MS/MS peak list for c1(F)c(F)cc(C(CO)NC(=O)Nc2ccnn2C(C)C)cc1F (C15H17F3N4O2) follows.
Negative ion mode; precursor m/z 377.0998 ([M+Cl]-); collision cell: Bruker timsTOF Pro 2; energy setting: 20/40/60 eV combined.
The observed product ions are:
111.005 (int. 0.17)
124.088 (int. 0.29)
131.011 (int. 0.92)
172.038 (int. 0.16)
186.015 (int. 0.25)
216.028 (int. 0.41)
311.114 (int. 0.43)
323.110 (int. 1.00)
CCS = 276.4
